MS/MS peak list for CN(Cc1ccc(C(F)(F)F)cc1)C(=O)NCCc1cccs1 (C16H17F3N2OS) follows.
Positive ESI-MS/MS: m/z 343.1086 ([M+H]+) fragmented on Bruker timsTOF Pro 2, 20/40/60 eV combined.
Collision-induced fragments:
above 30% of base peak at m/z 159.042 [C8H6F3+].
5-30% at m/z 343.109 [C16H18F3N2OS+]; 233.090 [C10H12F3N2O+]; 111.027 [C6H7S+]; 109.045 [C7H6F+].
below 5% at m/z 216.064 [C10H9F3NO+]; 190.084 [C9H11F3N+].
